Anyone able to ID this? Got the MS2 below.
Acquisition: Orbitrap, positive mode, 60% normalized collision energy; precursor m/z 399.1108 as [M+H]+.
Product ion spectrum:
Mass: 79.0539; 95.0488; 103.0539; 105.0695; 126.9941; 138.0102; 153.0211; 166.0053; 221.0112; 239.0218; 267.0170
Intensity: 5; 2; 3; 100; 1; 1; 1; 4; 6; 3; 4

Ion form [M+H]+; neutral M computed as 399.1108 - 1.0073 = 398.1035.
formula_candidates=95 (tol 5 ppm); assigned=C21H19ClN2O4; error=+0.5 ppm; rdbe=13
Main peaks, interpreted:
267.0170 C11H8ClN2O4+, loss of C10H12
239.0218 C10H8ClN2O3+, loss of C11H12O
221.0112 C10H6ClN2O2+, loss of C11H14O2
105.0695 C8H9+, loss of C13H11ClN2O4
79.0539 C6H7+, loss of C15H13ClN2O4
We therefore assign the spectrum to CCOC(=O)c1nn(-c2ccccc2Cl)c(=O)cc1OCc1ccc(C)cc1, a compound of formula C21H19ClN2O4.
